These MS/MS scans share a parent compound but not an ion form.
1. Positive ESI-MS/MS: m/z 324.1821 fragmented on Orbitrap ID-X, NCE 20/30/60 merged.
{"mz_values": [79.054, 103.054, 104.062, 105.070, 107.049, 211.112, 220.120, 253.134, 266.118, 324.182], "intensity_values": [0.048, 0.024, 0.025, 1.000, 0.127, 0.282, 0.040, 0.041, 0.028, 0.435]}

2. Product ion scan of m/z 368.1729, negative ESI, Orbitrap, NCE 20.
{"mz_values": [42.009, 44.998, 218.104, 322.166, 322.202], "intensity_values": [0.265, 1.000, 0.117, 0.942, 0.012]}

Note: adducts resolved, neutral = 323.1748 from 324.1821 as [M+H]+, 323.1747 from 368.1729 as [M+HCOO]-.
What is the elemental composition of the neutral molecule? C18H21N5O. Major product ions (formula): from the [M+HCOO]- precursor, 322.166 C18H20N5O-, 218.104 C10H12N5O-. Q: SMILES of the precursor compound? CCn1nnnc1NCc1cccc(OCc2ccc(C)cc2)c1.
